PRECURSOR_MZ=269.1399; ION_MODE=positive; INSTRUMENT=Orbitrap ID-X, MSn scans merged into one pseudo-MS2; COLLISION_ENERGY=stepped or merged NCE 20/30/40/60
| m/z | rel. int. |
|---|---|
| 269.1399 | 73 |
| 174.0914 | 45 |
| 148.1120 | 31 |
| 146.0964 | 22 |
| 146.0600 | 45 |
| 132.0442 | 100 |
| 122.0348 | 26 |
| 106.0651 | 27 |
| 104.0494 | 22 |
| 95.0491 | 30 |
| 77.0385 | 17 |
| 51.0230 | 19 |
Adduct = [M+H]+
Formula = C15H16N4O
Groups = urea; benzene ring
Smiles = O=C(Nc1cccnn1)N1CCCCc2ccccc21
